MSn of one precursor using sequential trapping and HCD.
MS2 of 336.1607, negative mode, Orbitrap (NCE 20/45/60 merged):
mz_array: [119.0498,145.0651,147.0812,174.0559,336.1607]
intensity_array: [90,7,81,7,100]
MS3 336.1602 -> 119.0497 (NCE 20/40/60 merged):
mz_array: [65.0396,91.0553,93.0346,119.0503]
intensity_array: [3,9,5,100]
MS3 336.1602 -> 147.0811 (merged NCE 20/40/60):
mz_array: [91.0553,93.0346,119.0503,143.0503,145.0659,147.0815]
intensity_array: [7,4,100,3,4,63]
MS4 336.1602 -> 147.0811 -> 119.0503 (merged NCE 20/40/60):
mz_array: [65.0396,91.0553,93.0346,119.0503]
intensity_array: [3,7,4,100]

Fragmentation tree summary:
C21H22NO3- -(C13H15NO2)-> C8H7O-
C21H22NO3- -(C11H11NO2)-> C10H11O- -(C2H4)-> C8H7O-
Q: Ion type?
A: [M-H]-
Q: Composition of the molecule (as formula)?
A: C21H23NO3
Q: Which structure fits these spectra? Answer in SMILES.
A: COc1cccc(C2(NC(=O)C3CCCc4c(O)cccc43)CC2)c1
